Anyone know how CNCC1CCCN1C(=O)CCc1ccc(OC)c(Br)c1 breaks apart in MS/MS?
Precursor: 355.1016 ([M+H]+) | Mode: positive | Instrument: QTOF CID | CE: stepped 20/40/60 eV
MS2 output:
198.9760: 100.0 | 324.0597: 86.9 | 355.1016: 54.3 | 84.0816: 9.2 | 105.0342: 7.8 | 77.0395: 6.0
Ion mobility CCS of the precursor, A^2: 167.3
